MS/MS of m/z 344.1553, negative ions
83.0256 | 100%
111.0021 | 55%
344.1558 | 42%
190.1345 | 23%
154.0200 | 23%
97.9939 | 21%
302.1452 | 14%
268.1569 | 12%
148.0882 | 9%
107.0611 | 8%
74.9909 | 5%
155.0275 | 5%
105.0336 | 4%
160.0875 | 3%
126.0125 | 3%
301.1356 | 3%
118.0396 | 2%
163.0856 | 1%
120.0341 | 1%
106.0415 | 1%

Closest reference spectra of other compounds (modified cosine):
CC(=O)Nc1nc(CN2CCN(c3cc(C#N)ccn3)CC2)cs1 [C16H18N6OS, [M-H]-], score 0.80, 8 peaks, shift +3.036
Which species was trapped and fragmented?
[M-H]-
If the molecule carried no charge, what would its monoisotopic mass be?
345.1623
Predicted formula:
C17H23N5OS
Assign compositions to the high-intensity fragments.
190.1345 C11H16N3-, 111.0021 C4H3N2S-, 97.9939 C3H2N2S-
What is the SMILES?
Cc1ccnc(NCC2CCN(Cc3csc(NC(C)=O)n3)C2)c1
Instrument:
Bruker timsTOF Pro 2
CE:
40 eV
CCS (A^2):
182.4
